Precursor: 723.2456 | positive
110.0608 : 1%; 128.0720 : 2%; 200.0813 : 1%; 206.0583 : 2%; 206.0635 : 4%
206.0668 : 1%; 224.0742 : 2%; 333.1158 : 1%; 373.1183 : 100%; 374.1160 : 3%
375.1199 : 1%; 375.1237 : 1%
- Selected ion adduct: [2M+Na]+
- Calculate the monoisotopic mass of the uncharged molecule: 350.1278
- Assigned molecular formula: C17H19FN2O5
- Proposed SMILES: O=C(O)CC1CN(C(=O)c2cc(N3CCCC3=O)ccc2F)CCO1
- MS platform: Bruker timsTOF Pro 2
- CE: 60 eV
- CCS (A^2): 262.3
